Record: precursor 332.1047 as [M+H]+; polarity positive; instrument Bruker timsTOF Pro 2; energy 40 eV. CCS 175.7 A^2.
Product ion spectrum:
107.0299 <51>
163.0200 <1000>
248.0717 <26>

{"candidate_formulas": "C16H14FN3O4 (+1.8 ppm), C8H19ClFN7O2S (-5.8 ppm), C10H23FN3O2PS2 (+6.3 ppm); 70 CHNOPSFCl formulas within 10 ppm", "formula": "C16H14FN3O4", "groups": "amide; benzene ring; morpholine; furan; aryl fluoride", "smiles": "Cc1nnc(C2COCCN2C(=O)c2cc3cc(F)ccc3o2)o1"}
